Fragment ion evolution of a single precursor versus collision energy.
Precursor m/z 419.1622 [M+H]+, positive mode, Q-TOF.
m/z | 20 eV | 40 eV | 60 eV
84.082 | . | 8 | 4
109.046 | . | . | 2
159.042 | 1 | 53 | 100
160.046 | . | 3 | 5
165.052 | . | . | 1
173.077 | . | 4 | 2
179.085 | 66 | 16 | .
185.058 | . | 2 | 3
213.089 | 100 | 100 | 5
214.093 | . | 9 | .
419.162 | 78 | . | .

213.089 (C12H12F3+) rules the low-energy spectrum, and 159.042 (C8H6F3+) rules the high-energy one.
{"fragments": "213.089 C12H12F3+; 159.042 C8H6F3+", "formula": "C19H25F3N2O3S", "smiles": "CS(=O)(=O)NC1CCCN(C(=O)C2(c3cccc(C(F)(F)F)c3)CCCC2)C1", "name": "N-(1-{1-[3-(trifluoromethyl)phenyl]cyclopentanecarbonyl}piperidin-3-yl)methanesulfonamide"}
